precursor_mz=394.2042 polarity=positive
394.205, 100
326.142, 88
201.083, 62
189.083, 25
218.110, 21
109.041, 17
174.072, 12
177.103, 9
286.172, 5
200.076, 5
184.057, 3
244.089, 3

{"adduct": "[M+H]+", "formula": "C22H24FN5O", "fragments": "326.142 C17H17FN5O+, 218.110 C12H13FN3+, 201.083 C12H10FN2+, 200.076 C12H9FN2+, 189.083 C11H10FN2+, 177.103 C10H13N2O+, 174.072 C11H9FN+, 109.041 C5H5N2O+", "rdbe": "13", "smiles": "Cc1cc(C(=O)N2CCc3c(ncn3-c3ccc(F)cc3)C2)nn1C(C)C1CC1", "instrument": "Bruker timsTOF Pro 2", "collision_energy": "stepped 20/40/60 eV", "ccs": "202.4"}
